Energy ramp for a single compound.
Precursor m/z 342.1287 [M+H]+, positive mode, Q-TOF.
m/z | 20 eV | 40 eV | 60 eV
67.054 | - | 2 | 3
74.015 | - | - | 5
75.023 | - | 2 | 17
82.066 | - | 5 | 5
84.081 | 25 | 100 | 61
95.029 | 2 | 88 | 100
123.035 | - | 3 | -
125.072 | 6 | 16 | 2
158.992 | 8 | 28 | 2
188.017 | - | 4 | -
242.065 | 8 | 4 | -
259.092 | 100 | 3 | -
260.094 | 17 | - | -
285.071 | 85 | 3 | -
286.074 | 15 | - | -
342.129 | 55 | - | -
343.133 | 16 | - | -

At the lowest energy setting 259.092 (C11H16FN2O2S+) is the base peak; at the highest, 95.029 (C6H4F+) is.
- Fragment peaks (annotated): 285.071 C12H14FN2O3S+, 259.092 C11H16FN2O2S+, 158.992 C6H4FO2S+, 95.029 C6H4F+, 84.081 C5H10N+, 75.023 C6H3+
- Neutral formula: C15H20FN3O3S
- Annotation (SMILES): C(=O)(NCC=C)N1CCCC(NS(=O)(=O)c2cccc(F)c2)C1
